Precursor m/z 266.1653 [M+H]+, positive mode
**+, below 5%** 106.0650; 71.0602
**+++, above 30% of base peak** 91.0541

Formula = C17H19N3
Fragments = 91.0541 C7H7+
Diagnostic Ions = 91.0541 = benzyl/tropylium
Class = Phenylmethylamines
Groups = aniline nitrogen; benzene ring
Smiles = c1ccc(CN(CC2=NCCN2)c2ccccc2)cc1
Name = antazoline
Instrument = Orbitrap ID-X
Collision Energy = NCE 60%
